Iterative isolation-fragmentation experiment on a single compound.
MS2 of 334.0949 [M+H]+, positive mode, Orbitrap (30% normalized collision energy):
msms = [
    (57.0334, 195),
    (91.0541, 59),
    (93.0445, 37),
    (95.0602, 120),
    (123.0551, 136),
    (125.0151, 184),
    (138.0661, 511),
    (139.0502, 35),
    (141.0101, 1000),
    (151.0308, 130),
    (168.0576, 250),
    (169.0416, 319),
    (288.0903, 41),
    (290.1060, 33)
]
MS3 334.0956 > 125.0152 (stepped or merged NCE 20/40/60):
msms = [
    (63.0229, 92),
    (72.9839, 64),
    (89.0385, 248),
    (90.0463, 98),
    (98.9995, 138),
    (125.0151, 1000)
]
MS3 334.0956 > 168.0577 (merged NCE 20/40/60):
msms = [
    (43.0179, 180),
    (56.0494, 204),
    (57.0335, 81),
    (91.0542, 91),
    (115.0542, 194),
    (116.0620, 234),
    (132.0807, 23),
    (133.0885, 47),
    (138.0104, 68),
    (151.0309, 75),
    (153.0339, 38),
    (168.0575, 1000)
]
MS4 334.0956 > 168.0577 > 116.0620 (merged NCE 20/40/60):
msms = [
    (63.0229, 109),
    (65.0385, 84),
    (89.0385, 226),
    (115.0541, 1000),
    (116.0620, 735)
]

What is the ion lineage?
C16H17ClN3O3+ -(C9H11N3O3)-> C7H6Cl+
C16H17ClN3O3+ -(C7H6N2O3)-> C9H11ClN+ -(ClH3N)-> C9H8+
Top-ranked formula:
C16H16ClN3O3
Tentative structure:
CCC(NC(=O)c1ccnc(C)n1)(C(=O)O)c1ccc(Cl)cc1
